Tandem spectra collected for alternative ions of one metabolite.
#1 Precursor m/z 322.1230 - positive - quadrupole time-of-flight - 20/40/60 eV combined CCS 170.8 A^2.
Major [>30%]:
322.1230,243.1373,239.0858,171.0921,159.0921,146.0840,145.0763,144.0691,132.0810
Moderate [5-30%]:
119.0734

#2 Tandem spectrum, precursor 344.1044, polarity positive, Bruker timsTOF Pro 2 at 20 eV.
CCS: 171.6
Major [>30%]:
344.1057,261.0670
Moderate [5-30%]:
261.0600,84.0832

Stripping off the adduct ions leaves 321.1157 from 322.1230 as [M+H]+, 321.1152 from 344.1044 as [M+Na]+.
{"formula": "C15H19N3O3S", "fragments": "from the [M+H]+ precursor, 239.0858 C11H15N2O2S+, 159.0921 C10H11N2+, 145.0763 C9H9N2+, 144.0691 C9H8N2+, 132.0810 C9H10N+", "smiles": "Cc1cc(CNc2cccc3c2CCN(S(C)(=O)=O)C3)no1"}
